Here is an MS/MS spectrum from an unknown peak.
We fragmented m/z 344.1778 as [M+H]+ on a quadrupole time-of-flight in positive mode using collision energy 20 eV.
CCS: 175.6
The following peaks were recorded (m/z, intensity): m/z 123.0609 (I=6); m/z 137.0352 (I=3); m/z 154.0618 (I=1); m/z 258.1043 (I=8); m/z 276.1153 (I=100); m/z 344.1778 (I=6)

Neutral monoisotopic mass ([M+H]+): 344.1778 - 1.0073 = 343.1705 Da
Candidate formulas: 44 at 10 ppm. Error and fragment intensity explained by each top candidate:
C13H30ClN3O3S +2.6 ppm, 97%
C19H22FN3O2 +2.7 ppm, 100%
C14H23ClFN7 +5.2 ppm, 100%
C12H19F2N9O +7.2 ppm, 100%
C14H25N5O3S +7.9 ppm, 100%
Spectrum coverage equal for C19H22FN3O2 and C14H23ClFN7. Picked C19H22FN3O2, +2.7 ppm, RDBE 10.
What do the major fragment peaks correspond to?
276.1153 C14H15FN3O2+, loss of C5H8
258.1043 C14H13FN3O+, loss of C5H10O
123.0609 C8H8F+, loss of C11H15N3O2
Here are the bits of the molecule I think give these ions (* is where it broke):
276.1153 *N(CCc1cccc(F)c1)C(=O)c1ccc(OC)nn1
123.0609 *CCc1cccc(F)c1
It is N-cyclopentyl-N-[2-(3-fluorophenyl)ethyl]-6-methoxypyridazine-3-carboxamide, C19H22FN3O2; SMILES string n1nc(C(=O)N(CCc2cccc(F)c2)C2CCCC2)ccc1OC.
